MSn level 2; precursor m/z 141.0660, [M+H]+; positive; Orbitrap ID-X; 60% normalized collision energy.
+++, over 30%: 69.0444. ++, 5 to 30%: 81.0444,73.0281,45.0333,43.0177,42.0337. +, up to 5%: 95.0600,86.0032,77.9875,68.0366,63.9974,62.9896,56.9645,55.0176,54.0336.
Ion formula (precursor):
C6H9N2O2+
Main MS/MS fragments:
81.0444 C4H5N2+; 73.0281 C3H5O2+; 69.0444 C3H5N2+; 45.0333 C2H5O+; 43.0177 C2H3O+
Which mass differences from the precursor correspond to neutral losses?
C2H4O2 (acetic acid) to 81.0444
What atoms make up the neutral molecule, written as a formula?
C6H8N2O2
Ring/double-bond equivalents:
4
Which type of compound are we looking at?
Organoheterocyclic compounds / Azoles
Enter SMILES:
O=C(O)CCn1ccnc1
Assigned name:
3-(1H-imidazol-1-yl)propanoic acid
